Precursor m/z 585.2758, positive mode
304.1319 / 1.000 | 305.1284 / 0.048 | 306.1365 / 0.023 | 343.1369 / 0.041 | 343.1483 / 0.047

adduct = [2M+Na]+
formula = C15H20FNO3
precursor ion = C30H40F2N2NaO6+
fragments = 304.1319 C15H20FNNaO3+
rdbe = 6
instrument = Bruker timsTOF Pro 2
collision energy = 40 eV
ccs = 234.0
